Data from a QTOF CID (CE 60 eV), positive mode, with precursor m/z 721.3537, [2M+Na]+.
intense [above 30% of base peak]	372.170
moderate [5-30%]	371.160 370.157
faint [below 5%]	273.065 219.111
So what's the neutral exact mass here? 349.1802
What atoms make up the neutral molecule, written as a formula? C18H24FN3O3
Functional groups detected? amide, benzene ring, piperidine, aryl fluoride
In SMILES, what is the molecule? Cc1ccc(NC(=O)C(=O)NCCC(=O)N2CCCCC2C)cc1F
